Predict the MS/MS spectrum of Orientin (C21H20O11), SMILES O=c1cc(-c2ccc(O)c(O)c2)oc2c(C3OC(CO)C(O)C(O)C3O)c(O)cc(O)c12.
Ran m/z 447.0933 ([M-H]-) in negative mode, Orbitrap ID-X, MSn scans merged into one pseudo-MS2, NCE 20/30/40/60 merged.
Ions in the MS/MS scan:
133.0294 262 C8H5O2-
284.0316 111 C15H8O6-
297.0392 145 C16H9O6-
298.0471 107 C16H10O6-
299.0549 212 C16H11O6-
327.0493 999 C17H11O7-
357.0596 305 C18H13O8-
447.0908 410 C21H19O11-
